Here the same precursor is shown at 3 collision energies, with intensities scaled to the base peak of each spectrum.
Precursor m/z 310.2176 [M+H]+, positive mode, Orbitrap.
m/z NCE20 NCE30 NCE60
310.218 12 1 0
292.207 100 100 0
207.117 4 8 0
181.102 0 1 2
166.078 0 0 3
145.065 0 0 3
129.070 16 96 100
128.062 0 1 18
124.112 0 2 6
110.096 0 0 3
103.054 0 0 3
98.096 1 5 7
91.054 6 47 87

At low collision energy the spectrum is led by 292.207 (C21H26N+); at high energy, 129.070 (C10H9+) takes over.
- What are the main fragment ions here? 292.207 C21H26N+; 129.070 C10H9+; 128.062 C10H8+; 91.054 C7H7+
- What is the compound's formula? C21H27NO
- Suggested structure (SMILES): OC(CCCN1CCCCC1)(c1ccccc1)c1ccccc1
- What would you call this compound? Diphenidol
